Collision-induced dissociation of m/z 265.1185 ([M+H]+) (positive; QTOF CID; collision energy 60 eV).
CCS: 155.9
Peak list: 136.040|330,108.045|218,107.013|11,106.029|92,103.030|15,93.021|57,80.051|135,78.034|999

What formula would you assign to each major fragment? 136.040 C7H6NO2+; 108.045 C6H6NO+; 78.034 C5H4N+
To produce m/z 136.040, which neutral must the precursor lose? C6H11NO2
Assigned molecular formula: C13H16N2O4
Identify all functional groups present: carboxylic acid, amide, methoxy, pyridine
Structure, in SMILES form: COc1ncccc1C(=O)NC1CCC(C(=O)O)C1
